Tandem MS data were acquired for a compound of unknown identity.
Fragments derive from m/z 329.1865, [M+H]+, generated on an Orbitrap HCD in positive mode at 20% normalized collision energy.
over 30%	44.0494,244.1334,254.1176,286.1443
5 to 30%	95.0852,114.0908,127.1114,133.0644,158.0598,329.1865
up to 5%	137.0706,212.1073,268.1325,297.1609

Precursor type [M+H]+; M(neutral) = 329.1865 - 1.0073 = 328.1792 Da.
Accurate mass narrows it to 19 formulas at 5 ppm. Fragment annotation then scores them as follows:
C12H24N8OS -0.5 ppm, 94%
C19H24N2O3 +1.6 ppm, 100%
C9H22F2N8O3 +2.8 ppm, 94%
C14H25ClN6O +4.2 ppm, 94%
Anyone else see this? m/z 212.1073 fits C14H14NO+ from C19H24N2O3 but nothing from C12H24N8OS.
Looks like C19H24N2O3 is the answer: fragments fit, +1.6 ppm, RDBE 9.
Key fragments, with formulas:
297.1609 C18H21N2O2+, loss of methanol (CH4O)
286.1443 C17H20NO3+, loss of C2H5N
254.1176 C16H16NO2+, loss of C3H9NO
244.1334 C15H18NO2+, loss of C4H7NO
212.1073 C14H14NO+, loss of C5H11NO2
158.0598 C10H8NO+, loss of C9H17NO2
133.0644 C9H9O+, loss of C10H16N2O2
95.0852 C7H11+, loss of C12H14N2O3
44.0494 C2H6N+, loss of C17H19NO3
Interpreted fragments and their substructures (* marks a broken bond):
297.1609 *CCc1ccc(Oc2ccc(NC(=O)CC(C)N)cc2)cc1
286.1443 *CC(=O)Nc1ccc(Oc2ccc(CCOC)cc2)cc1
244.1334 *Nc1ccc(Oc2ccc(CCOC)cc2)cc1
212.1073 *CCc1ccc(Oc2ccc(N*)cc2)cc1
Spectrum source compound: COCCc1ccc(Oc2ccc(NC(=O)CC(C)N)cc2)cc1, C19H24N2O3.
